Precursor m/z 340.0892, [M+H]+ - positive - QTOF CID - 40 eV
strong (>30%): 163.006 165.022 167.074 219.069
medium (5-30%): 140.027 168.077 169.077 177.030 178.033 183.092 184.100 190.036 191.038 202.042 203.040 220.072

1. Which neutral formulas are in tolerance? C11H16F6NO2P (-1.1 ppm), C8H20F2N3O5PS (-3.0 ppm), C15H18ClN3O2S (+3.2 ppm), C14H7F2N9 (+7.9 ppm); 90 CHNOPSFCl formulas within 10 ppm
2. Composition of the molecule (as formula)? C15H18ClN3O2S
3. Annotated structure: N#Cc1cccc(Cl)c1N1CCC(N2CCCS2(=O)=O)CC1
